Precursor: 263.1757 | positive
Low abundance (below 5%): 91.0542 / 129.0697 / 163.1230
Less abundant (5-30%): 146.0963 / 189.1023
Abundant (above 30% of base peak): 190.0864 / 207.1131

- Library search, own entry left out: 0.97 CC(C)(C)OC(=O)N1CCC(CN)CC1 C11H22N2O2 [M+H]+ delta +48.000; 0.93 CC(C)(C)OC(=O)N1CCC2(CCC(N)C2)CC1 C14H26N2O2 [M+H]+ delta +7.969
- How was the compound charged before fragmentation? [M+H]+
- Formulas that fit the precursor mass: C15H22N2O2 (+1.1 ppm), C8H22N8S (-1.5 ppm), C10H23ClN6 (+4.4 ppm); 4 CHNOPSFCl formulas within 5 ppm
- Suggest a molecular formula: C15H22N2O2
- Molecular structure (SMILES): CC(C)(C)OC(=O)N1CC(N)C(c2ccccc2)C1
- Instrument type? Orbitrap ID-X
- Which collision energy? 15% (normalized)
